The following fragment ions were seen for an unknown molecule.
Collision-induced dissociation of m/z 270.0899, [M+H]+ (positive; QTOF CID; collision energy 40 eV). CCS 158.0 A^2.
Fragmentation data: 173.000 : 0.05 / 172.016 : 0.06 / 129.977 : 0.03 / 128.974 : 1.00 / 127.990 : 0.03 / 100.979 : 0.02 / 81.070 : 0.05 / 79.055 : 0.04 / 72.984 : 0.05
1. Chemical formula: C13H16ClNO3
2. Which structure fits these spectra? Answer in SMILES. C12CCCCC1OCCN2C(=O)c1ccc(Cl)o1
